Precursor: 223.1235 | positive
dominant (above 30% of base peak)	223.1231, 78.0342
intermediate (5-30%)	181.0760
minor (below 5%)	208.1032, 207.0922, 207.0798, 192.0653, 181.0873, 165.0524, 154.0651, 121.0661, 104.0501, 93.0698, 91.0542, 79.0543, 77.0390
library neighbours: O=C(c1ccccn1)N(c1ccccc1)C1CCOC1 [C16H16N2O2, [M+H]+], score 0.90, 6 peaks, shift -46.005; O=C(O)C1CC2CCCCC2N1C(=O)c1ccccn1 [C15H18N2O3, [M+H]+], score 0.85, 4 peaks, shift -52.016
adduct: [M+H-H2O]+
formula: C15H16N2O
smiles: O=C(Nc1ccccn1)c1ccc(C(C)C)cc1
instrument: Bruker timsTOF Pro 2
collision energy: stepped 20/40/60 eV
ccs: 153.8
